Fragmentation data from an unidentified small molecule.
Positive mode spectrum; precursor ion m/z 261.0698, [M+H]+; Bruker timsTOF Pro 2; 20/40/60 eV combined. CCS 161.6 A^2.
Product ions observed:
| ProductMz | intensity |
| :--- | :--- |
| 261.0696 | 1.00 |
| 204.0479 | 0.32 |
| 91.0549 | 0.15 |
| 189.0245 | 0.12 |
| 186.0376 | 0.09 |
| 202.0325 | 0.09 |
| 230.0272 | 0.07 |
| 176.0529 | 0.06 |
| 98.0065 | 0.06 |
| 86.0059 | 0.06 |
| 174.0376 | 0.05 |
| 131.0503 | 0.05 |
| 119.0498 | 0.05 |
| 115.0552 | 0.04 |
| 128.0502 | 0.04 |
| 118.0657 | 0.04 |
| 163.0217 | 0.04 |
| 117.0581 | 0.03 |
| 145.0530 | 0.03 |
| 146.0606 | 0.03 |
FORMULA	C13H12N2O2S
GROUPS	amide; phenol; benzene ring; thiazole
SMILES	CNC(=O)c1cnc(C=Cc2ccc(O)cc2)s1
NAME	2-[2-(4-hydroxyphenyl)ethenyl]-N-methyl-1,3-thiazole-5-carboxamide
